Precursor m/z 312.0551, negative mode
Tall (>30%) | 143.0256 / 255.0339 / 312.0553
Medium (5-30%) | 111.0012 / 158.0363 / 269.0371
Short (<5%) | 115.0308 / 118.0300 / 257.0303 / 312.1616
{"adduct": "[M-H]-", "formula": "C16H12ClN3O2", "fragments": "158.0363 C8H4N3O-, 143.0256 C8H3N2O-, 111.0012 C6H4Cl-", "rdbe": "12", "smiles": "Cc1nnc(-c2ccc(NC(=O)c3ccc(Cl)cc3)cc2)o1", "instrument": "Bruker timsTOF Pro 2", "collision_energy": "20/40/60 eV combined", "ccs": "176.1"}
